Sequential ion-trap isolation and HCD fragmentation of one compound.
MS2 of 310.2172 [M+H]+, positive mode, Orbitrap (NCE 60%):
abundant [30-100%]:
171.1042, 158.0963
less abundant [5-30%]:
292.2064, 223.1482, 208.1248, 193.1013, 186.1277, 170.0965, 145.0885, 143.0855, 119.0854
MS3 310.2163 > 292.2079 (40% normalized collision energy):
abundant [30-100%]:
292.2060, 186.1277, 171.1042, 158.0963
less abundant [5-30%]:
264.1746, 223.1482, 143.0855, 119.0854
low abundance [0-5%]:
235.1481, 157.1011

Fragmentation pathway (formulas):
C21H28NO+ -(H2O)-> C21H26N+
formula	C21H27NO
smiles	c1c(C)cc(C)cc1C(O)(c1cc(C)cc(C)c1)C1CCCN1
